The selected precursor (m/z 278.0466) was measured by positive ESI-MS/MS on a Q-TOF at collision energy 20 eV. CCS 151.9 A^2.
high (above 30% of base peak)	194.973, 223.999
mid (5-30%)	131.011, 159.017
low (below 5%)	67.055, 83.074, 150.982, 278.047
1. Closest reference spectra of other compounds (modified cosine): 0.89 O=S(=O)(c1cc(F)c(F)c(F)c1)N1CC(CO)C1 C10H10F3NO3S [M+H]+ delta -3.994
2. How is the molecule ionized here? [M+H-H2O]+
3. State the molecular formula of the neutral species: C11H12F3NO3S
4. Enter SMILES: O=S(=O)(NCC(O)C1CC1)c1cc(F)c(F)c(F)c1
5. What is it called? N-(2-cyclopropyl-2-hydroxyethyl)-3,4,5-trifluorobenzene-1-sulfonamide
